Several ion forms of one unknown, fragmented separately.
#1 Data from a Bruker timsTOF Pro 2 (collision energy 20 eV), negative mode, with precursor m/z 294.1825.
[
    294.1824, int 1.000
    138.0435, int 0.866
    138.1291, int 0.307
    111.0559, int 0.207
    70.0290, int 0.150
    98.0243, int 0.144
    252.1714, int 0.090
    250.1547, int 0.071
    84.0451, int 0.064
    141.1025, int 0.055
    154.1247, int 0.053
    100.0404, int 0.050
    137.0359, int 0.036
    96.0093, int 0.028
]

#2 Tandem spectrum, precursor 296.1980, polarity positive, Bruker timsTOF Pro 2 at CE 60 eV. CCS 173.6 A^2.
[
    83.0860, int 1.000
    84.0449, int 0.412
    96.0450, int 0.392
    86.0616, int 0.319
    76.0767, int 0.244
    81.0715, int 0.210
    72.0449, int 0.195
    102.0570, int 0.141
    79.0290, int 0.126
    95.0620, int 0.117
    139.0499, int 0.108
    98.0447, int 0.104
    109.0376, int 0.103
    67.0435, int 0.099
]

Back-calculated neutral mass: 295.1898 from 294.1825 as [M-H]-; 295.1907 from 296.1980 as [M+H]+.
1. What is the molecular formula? C15H25N3O3
2. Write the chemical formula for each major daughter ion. from the [M-H]- precursor, 138.1291 C9H16N-, 138.0435 C6H6N2O2-, 111.0559 C5H7N2O-, 98.0243 C4H4NO2-, 70.0290 C3H4NO-
3. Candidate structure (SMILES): Cc1noc(C)c1NC(=O)N(CC(C)O)C1CCCCC1
